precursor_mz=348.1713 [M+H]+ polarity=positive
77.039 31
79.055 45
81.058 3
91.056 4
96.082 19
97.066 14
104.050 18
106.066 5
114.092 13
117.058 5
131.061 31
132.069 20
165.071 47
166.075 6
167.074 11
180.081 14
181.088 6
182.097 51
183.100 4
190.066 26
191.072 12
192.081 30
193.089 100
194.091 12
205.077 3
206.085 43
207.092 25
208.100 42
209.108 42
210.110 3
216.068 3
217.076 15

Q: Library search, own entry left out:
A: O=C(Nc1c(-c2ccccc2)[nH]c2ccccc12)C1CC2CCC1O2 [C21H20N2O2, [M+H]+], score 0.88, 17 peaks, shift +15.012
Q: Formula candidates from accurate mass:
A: C15H27Cl2N5 (-0.9 ppm), C21H21N3O2 (+1.9 ppm), C17H17N9 (+9.6 ppm); 52 CHNOPSFCl formulas within 10 ppm
Q: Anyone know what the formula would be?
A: C21H21N3O2
Q: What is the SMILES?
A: O=C(Nc1c(-c2ccccc2)[nH]c2ccccc12)NC1CC2CCC1O2
Q: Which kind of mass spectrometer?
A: Bruker timsTOF Pro 2
Q: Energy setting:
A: 60 eV
Q: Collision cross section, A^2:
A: 184.0
